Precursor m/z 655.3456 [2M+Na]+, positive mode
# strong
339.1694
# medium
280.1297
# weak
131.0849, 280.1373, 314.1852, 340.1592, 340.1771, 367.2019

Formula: C18H24N2O3
Precursor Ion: C36H48N4NaO6+
Rdbe: 8
Smiles: NC(=O)CC1(O)CCCN(C(=O)c2cccc3c2CCCC3)C1
Instrument: Bruker timsTOF Pro 2
Collision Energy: 60 eV
Ccs: 251.0
